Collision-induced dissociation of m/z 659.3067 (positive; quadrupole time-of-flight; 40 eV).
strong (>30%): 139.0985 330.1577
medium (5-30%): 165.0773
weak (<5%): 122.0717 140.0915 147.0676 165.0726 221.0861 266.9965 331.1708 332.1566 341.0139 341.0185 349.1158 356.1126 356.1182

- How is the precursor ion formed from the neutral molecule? [2M+H]+
- Anyone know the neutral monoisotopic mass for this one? 329.1488
- Write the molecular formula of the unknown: C16H19N5O3
- Identify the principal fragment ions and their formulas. 330.1577 C16H20N5O3+, 165.0773 C7H9N4O+, 140.0915 C5H10N5+, 139.0985 C6H11N4+
- Identity: 1-[(2,3-dihydro-1,4-benzodioxin-2-yl)methyl]-3-({5H,6H,7H-pyrrolo[2,1-c][1,2,4]triazol-3-yl}methyl)urea
- Best-matching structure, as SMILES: O=C(NCc1nnc2n1CCC2)NCC1COc2ccccc2O1
